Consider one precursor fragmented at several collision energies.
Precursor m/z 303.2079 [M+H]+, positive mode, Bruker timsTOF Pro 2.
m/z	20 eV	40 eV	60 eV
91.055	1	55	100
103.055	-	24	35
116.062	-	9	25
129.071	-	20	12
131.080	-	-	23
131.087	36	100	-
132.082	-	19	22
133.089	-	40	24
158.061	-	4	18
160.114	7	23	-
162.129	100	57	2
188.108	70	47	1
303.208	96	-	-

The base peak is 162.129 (C11H16N+) when the collision energy is low and 91.055 (C7H7+) when it is high.
FORMULA: C18H26N2O2
SMILES: CN(CC1(c2ccccc2)CC1)C(=O)NC1CCCOCC1
